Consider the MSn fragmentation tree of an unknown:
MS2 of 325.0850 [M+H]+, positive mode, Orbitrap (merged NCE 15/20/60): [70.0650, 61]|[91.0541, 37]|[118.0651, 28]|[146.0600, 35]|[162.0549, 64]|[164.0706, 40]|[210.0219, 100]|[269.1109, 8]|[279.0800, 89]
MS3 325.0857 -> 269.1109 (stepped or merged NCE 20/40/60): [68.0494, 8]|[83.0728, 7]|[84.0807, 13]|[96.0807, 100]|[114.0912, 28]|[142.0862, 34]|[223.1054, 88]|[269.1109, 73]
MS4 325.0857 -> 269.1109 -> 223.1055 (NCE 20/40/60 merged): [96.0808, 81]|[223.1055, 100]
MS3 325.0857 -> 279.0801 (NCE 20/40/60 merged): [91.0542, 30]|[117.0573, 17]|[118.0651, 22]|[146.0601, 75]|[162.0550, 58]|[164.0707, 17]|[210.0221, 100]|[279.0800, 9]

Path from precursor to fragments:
C14H17N2O5S+ -(CH2O2)-> C13H15N2O3S+
FORMULA: C14H16N2O5S
SMILES: C1(=O)Cc2cc(S(=O)(=O)N3CCCC3C(=O)O)ccc2N1C
